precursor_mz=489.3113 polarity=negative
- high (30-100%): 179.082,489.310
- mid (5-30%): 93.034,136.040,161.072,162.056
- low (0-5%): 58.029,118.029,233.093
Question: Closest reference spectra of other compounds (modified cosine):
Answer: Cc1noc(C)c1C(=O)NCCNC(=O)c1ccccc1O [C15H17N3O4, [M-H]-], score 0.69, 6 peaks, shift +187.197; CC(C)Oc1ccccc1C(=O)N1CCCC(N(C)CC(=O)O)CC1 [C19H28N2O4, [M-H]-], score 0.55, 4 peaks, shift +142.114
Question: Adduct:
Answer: [M-H]-
Question: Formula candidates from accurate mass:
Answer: C19H42F4N8S (-0.7 ppm), C18H45Cl2FN10 (-0.8 ppm), C31H42N2O3 (-2.0 ppm), C22H44FN6O3P (-2.2 ppm); 42 CHNOPSFCl formulas within 5 ppm
Question: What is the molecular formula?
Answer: C31H42N2O3
Question: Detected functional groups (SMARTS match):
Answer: amide; phenol; benzene ring
Question: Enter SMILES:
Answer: CCC=CCC=CCC=CCC=CCC=CCC=CCCC(=O)NCCNC(=O)c1ccccc1O
Question: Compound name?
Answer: Edasalonexent
Question: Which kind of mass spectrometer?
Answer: Orbitrap ID-X
Question: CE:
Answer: merged NCE 20/45/60
